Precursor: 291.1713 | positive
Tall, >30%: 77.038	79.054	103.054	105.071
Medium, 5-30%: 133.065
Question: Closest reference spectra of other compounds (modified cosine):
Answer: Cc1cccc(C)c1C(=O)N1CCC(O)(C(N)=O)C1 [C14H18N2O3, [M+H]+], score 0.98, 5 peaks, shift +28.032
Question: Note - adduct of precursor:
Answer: [M+H]+
Question: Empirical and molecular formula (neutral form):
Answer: C16H22N2O3
Question: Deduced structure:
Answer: Cc1cc(C)cc(C(=O)N2CCN(CCC(=O)O)CC2)c1
Question: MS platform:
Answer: Bruker timsTOF Pro 2
Question: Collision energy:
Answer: 60 eV
Question: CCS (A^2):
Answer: 178.0
